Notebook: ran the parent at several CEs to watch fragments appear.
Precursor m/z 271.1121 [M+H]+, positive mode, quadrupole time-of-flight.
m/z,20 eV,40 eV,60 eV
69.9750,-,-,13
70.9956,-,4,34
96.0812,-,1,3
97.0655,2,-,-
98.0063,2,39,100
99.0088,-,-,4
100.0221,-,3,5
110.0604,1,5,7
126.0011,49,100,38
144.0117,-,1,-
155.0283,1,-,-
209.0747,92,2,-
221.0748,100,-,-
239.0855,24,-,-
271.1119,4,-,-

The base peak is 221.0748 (C11H13N2OS+) when the collision energy is low and 98.0063 (C4H4NS+) when it is high.
Fragments: 239.0855 C11H15N2O2S+; 221.0748 C11H13N2OS+; 209.0747 C10H13N2OS+; 126.0011 C5H4NOS+; 98.0063 C4H4NS+
Formula: C12H18N2O3S
Smiles: COC1(CO)CCCN(C(=O)c2cc(C)sn2)C1
Name: [3-methoxy-1-(5-methyl-1,2-thiazole-3-carbonyl)piperidin-3-yl]methanol
